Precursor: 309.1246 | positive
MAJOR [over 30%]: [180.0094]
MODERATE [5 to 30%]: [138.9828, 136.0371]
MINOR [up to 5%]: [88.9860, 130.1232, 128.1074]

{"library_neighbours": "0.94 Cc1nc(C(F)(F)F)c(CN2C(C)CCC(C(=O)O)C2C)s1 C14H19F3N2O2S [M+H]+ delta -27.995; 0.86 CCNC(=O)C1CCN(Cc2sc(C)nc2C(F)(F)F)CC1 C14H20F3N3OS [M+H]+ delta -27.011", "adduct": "[M+H]+", "neutral_mass": "308.1170", "formula": "C13H19F3N2OS", "smiles": "Cc1nc(C(F)(F)F)c(CN2CCCC(C)C2CO)s1", "name": "rac-[(2R,3S)-3-methyl-1-{[2-methyl-4-(trifluoromethyl)-1,3-thiazol-5-yl]methyl}piperidin-2-yl]methanol", "instrument": "Bruker timsTOF Pro 2", "collision_energy": "40 eV", "ccs": "163.3"}
